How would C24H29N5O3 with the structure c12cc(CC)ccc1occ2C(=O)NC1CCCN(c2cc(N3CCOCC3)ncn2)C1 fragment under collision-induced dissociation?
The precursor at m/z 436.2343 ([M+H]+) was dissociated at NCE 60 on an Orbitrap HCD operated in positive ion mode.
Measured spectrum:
173.060: 999 C11H9O2+
193.109: 249 C9H13N4O+
219.124: 225 C11H15N4O+
247.156: 430 C13H19N4O+
256.134: 25 C16H18NO2+
